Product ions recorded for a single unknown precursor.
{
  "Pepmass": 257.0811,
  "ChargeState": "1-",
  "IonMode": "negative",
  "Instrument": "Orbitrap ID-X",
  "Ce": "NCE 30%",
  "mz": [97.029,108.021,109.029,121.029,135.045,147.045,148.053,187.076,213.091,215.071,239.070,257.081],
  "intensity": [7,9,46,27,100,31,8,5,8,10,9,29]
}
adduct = [M-H]-
formula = C15H14O4
smiles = Oc1ccc(C2COc3cc(O)ccc3C2)c(O)c1
name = Demethylvestitol, (R)-
main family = Fabaceae
